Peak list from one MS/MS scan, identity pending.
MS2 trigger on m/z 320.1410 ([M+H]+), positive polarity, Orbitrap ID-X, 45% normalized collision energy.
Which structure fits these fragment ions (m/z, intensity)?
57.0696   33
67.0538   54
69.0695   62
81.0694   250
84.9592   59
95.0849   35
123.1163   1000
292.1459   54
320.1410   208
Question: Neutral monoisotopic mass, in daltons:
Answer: 319.1339
Question: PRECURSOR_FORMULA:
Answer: C18H23ClNO2+
Question: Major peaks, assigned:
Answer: 123.1163 C9H15+; 81.0694 C6H9+; 69.0695 C5H9+
Question: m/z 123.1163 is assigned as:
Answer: C9H15+
Question: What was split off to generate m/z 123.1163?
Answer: C9H8ClNO2
Question: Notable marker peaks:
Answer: 57.0696 = butyl cation
Question: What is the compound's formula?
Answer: C18H22ClNO2
Question: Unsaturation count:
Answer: 8
Question: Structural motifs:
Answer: amide; ketone; benzene ring; aryl chloride
Question: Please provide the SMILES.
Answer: c1cc(C)c(Cl)cc1NC(=O)C12CCC(C)(C(=O)C1)C2(C)C
